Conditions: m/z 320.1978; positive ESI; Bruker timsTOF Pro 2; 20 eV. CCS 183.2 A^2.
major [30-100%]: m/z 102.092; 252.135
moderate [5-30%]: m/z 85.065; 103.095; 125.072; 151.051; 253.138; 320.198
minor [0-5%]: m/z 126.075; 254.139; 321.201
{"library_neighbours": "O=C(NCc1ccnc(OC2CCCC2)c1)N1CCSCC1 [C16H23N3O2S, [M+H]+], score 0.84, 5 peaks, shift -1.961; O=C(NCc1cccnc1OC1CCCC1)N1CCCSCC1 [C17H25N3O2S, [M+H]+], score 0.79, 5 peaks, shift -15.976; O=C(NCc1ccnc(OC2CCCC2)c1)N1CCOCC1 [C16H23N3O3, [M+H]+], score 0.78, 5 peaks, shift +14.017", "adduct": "[M+H]+", "neutral_mass": "319.1896", "candidate_formulas": "C14H26FN3O4 (-0.7 ppm), C10H25N9OS (+0.8 ppm), C17H25N3O3 (+2.9 ppm), C15H22FN7 (-4.9 ppm); 17 CHNOPSFCl formulas within 10 ppm", "formula": "C17H25N3O3", "name": "1-{[2-(cyclopentyloxy)pyridin-4-yl]methyl}-3-[(oxolan-2-yl)methyl]urea", "smiles": "O=C(NCc1ccnc(OC2CCCC2)c1)NCC1CCCO1"}
